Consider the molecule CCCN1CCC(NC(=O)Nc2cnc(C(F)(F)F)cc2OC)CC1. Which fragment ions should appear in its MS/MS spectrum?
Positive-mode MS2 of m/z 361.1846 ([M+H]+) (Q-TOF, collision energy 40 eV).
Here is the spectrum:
s (above 30% of base peak):
126.128 [C8H16N+] 219.039 [C8H6F3N2O2+]
m (5-30%):
84.081 [C5H10N+] 98.097 [C6H12N+] 169.134 [C9H17N2O+] 193.059 [C7H8F3N2O+] 199.032 [C8H5F2N2O2+]
w (below 5%):
124.113 [C8H14N+] 143.155 [C8H19N2+]
